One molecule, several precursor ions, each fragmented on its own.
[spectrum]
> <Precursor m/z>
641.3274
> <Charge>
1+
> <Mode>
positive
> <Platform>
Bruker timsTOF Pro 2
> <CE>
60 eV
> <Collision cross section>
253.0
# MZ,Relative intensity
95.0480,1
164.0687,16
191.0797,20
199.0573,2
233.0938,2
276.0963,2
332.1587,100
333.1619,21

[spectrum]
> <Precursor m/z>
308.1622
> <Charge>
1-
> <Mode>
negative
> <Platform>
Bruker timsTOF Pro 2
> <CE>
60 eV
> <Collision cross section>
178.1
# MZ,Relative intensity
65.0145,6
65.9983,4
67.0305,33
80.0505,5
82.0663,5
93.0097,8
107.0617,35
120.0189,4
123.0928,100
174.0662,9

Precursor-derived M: 309.1691 from 641.3274 as [2M+Na]+, 309.1695 from 308.1622 as [M-H]-.
{"formula": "C15H23N3O4", "fragments": "from the [M-H]- precursor, 174.0662 C9H8N3O-, 123.0928 C7H11N2-, 107.0617 C6H7N2-, 93.0097 C4HN2O-, 67.0305 C3H3N2-", "smiles": "COC1CC(CC(=O)O)N(C(=O)c2cnn(C(C)(C)C)c2)C1"}
